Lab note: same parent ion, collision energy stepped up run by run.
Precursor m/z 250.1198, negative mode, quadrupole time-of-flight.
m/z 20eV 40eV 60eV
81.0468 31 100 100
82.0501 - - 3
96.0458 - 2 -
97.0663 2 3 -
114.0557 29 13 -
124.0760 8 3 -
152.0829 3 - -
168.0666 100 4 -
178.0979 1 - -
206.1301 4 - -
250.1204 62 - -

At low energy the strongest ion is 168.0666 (C8H10NO3-), but at high energy 81.0468 (C4H5N2-) outgrows it.
Precursor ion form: [M-H]-. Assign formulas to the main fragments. 168.0666 C8H10NO3-, 114.0557 C5H8NO2-, 81.0468 C4H5N2-. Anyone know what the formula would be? C12H17N3O3. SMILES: c1(C)cnn(CCC(=O)NC2CC(C(=O)O)C2)c1.
